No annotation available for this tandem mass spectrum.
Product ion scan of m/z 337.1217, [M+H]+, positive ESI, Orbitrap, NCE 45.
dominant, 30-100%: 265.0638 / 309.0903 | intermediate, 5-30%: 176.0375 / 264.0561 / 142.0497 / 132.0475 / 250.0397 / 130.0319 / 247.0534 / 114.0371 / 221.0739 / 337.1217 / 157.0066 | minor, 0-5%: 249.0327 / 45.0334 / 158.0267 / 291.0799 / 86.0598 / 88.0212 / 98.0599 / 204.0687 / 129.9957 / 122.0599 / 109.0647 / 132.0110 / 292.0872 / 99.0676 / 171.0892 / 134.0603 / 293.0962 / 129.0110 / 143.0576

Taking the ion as [M+H]+, the neutral mass is 337.1217 - 1.0073 = 336.1144 Da.
42 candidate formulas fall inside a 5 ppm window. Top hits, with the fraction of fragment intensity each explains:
C16H20N2O4S +0.1 ppm, 95%
C14H14F2N6O2 -0.6 ppm, 77%
C14H22F2N2OS2 +0.8 ppm, 89%
Annotation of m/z 247.0534 as C12H11N2O2S+ requires C16H20N2O4S; C14H22F2N2OS2 cannot supply it.
Formula C16H20N2O4S matches the most product ion signal (+0.1 ppm, 8 rings plus double bonds).
The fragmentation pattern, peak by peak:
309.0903 C14H17N2O4S+, loss of ethylene (C2H4)
265.0638 C12H13N2O3S+, loss of C4H8O
264.0561 C12H12N2O3S+, loss of C4H9O
247.0534 C12H11N2O2S+, loss of C4H10O2
221.0739 C11H13N2OS+, loss of C5H8O3
Hit: ethyl 3-(2-hydroxyethyl)-2-[(4-methoxyphenyl)imino]-4-methyl-2,3-dihydro-1,3-thiazole-5-carboxylate, C16H20N2O4S, CCOC(=O)c1sc(=Nc2ccc(OC)cc2)n(CCO)c1C
